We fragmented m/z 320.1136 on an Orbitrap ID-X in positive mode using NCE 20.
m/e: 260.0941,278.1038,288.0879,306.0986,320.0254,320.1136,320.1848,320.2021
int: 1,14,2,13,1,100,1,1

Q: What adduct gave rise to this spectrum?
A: [M+H]+
Q: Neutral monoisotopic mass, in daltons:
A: 319.1069
Q: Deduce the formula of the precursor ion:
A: C17H14N5O2+
Q: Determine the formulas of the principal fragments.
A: 306.0986 C16H12N5O2+, 278.1038 C15H12N5O+
Q: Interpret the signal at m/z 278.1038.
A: C15H12N5O+
Q: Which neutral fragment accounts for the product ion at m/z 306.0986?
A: CH2
Q: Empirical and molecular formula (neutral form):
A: C17H13N5O2
Q: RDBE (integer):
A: 14
Q: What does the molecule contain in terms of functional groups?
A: ester; methoxy; benzene ring; pyridine; indole; pyrimidine
Q: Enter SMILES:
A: COC(=O)c1cc2c([nH]c3ccccc32)c(-c2ccnc(N)n2)n1
